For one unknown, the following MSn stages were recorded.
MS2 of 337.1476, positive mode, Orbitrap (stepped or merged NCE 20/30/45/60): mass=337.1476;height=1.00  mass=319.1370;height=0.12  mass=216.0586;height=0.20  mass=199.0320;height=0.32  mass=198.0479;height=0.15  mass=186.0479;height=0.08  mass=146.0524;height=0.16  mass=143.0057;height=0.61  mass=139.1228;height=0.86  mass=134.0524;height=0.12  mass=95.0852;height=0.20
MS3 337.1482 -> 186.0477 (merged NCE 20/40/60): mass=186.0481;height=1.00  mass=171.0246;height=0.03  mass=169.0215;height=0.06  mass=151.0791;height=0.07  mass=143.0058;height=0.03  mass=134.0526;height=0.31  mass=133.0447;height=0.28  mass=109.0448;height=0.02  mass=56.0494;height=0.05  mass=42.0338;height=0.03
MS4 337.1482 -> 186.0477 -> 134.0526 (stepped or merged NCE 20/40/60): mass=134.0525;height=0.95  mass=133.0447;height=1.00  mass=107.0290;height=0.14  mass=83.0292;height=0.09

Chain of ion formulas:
C18H23ClFN2O+ -(C9H13NO)-> C9H10ClFN+ -(ClH3N)-> C9H7F+
adduct	[M+H]+
formula	C18H22ClFN2O
smiles	CC1(C#N)CCC(NC2CCOC2c2ccc(Cl)c(F)c2)CC1
